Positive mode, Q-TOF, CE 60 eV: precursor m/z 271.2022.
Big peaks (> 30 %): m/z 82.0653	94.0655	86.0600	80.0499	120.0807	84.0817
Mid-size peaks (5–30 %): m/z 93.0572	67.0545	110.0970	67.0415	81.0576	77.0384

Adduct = [M+H]+
Formula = C14H26N2O3
Groups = amide; methoxy; tertiary amine; pyrrolidine
Smiles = CCOCC(=O)N1CC(OC)CC1CN1CCCC1
